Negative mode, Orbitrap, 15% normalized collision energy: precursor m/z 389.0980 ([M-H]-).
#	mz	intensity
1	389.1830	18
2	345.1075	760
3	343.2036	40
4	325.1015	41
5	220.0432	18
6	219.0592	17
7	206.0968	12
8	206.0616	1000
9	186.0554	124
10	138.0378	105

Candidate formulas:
C19H19FN2O4S (+0.8 ppm), C14H22F4N2O2S2 (-1.6 ppm), C11H19Cl2F3N8 (-2.3 ppm), C14H14N8O6 (+4.2 ppm); 82 CHNOPSFCl formulas within 5 ppm
What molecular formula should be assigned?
C19H19FN2O4S
SMILES:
O=C(CCC(=O)N1CCc2sccc2C1)NC(C(=O)O)c1ccccc1F
